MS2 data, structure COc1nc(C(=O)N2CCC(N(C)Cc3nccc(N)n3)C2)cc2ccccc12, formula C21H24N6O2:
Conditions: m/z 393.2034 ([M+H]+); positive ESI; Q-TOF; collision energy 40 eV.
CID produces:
[[378.1807, 3%] <C20H22N6O2+> / [365.1716, 4%] <C19H21N6O2+> / [348.1563, 3%] <C20H20N4O2+> / [347.1617, 7%] <C19H19N6O+> / [257.1165, 5%] / [255.1129, 6%] <C15H15N2O2+> / [240.1126, 3%] <C14H14N3O+> / [239.1055, 3%] / [229.0970, 5%] <C13H13N2O2+> / [191.1293, 4%] <C10H15N4+> / [186.0553, 50%] <C11H8NO2+> / [163.0984, 4%] <C8H11N4+> / [160.0766, 3%] <C10H10NO+> / [158.0604, 100%] <C10H8NO+> / [151.0978, 5%] <C7H11N4+> / [149.0824, 3%] <C7H9N4+> / [143.0367, 5%] / [139.0984, 8%] <C6H11N4+> / [137.0825, 5%] <C6H9N4+> / [96.0560, 4%] <C4H6N3+>]
CCS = 194.3
